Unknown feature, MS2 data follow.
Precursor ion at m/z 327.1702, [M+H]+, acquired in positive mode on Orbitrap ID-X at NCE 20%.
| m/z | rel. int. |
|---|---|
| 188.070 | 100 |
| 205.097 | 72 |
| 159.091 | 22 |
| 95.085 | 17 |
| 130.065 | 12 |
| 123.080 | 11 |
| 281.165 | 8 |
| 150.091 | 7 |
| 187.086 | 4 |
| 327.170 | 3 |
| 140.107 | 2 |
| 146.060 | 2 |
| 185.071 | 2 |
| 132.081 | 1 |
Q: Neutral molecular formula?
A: C19H22N2O3
Q: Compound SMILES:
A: O=C(CC1=CCCCC1)NC(Cc1c[nH]c2ccccc12)C(=O)O
